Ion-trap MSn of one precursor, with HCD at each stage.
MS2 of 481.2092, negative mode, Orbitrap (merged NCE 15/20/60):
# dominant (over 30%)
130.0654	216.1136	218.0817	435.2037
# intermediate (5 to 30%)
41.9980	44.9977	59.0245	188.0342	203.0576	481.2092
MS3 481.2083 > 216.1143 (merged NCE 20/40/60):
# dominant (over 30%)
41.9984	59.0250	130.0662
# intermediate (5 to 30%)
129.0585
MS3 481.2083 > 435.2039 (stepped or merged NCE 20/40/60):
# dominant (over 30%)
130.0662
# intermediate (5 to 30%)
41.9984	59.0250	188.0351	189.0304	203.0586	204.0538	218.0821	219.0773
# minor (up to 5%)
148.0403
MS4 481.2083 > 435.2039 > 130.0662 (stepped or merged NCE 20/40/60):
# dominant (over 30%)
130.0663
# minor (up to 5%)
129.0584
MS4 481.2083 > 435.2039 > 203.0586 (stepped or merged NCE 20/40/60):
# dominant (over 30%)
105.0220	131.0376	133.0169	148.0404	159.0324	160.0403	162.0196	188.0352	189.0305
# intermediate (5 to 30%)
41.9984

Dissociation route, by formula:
C25H29N4O6- -(C13H15NO5)-> C12H14N3O-
C25H29N4O6- -(CH2O2)-> C24H27N4O4- -(C15H19N3O4)-> C9H8N-
C25H29N4O6- -(CH2O2)-> C24H27N4O4- -(C13H18N3O)-> C11H9NO3-
{"adduct": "[M+HCOO]-", "formula": "C24H28N4O4", "smiles": "COc1ccc(N2CC(NC(=O)NCCn3c(C)cc4ccccc43)CC2=O)cc1OC"}
